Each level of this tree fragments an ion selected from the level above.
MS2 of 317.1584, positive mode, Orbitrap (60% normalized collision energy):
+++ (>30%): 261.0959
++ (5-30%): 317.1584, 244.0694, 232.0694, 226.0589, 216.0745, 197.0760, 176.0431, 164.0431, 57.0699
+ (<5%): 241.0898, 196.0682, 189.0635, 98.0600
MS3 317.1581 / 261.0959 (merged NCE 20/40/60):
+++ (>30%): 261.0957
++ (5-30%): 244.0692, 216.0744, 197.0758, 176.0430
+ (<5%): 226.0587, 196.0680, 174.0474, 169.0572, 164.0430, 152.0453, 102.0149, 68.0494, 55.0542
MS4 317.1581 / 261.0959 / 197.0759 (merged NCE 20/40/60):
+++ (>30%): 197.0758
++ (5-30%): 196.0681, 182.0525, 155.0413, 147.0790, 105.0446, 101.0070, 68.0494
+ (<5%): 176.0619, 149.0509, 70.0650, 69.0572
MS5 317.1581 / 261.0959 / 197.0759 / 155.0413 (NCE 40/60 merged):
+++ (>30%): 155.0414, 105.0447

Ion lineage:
C14H20F3N4O+, minus C4H8 gives C10H12F3N4O+, minus CH3FNO gives C9H9F2N3+, minus C2H4N gives C7H5F2N2+
Adduct: [M+H]+
Formula: C14H19F3N4O
Smiles: c1c(N2CCC(C(=O)NC(C)(C)C)C2)ncnc1C(F)(F)F
